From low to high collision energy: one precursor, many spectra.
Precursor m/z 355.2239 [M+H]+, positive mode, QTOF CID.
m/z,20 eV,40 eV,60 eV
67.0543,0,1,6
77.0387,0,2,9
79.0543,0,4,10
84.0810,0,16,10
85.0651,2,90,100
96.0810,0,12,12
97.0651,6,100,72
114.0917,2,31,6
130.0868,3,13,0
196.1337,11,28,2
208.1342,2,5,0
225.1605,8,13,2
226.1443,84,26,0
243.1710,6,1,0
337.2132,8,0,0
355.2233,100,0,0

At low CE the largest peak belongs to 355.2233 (C18H31N2O5+); by high CE, 85.0651 (C5H9O+) is largest.
Q: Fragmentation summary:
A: 226.1443 C12H20NO3+, 225.1605 C12H21N2O2+, 196.1337 C11H18NO2+, 130.0868 C6H12NO2+, 114.0917 C6H12NO+, 97.0651 C6H9O+, 96.0810 C6H10N+, 85.0651 C5H9O+
Q: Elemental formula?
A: C18H30N2O5
Q: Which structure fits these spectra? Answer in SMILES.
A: O=C(NCC1(NC(=O)C2CCCCO2)CCOCC1)C1CCCCO1
